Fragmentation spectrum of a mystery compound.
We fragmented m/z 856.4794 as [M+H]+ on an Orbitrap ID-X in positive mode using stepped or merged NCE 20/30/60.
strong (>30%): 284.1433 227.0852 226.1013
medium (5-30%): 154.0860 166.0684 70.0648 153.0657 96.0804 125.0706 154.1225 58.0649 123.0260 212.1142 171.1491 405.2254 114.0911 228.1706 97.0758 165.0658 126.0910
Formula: C36H65N13O9S
Smiles: [N-]=[N+]=NCC(=O)NC(CCCN=C(N)N)C(=O)NCC(=O)NCCCCCC(=O)NCCCOCCOCCOCCCNC(=O)CCCCC1SCC2NC(=O)NC21
